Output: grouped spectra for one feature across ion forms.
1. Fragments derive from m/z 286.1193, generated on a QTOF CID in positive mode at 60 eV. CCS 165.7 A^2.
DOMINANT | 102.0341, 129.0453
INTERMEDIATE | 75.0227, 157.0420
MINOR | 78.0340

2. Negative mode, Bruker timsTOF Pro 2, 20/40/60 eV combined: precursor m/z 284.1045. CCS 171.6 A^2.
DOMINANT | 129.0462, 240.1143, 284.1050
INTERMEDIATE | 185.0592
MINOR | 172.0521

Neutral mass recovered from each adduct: 285.1120 from 286.1193 as [M+H]+, 285.1118 from 284.1045 as [M-H]-.
Question: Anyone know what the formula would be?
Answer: C15H15N3O3
Question: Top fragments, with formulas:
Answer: from the [M+H]+ precursor, 129.0453 C8H5N2+
Question: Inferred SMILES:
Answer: C1N(C(=O)c2ccc3nccnc3c2)CCC1(C)C(=O)O
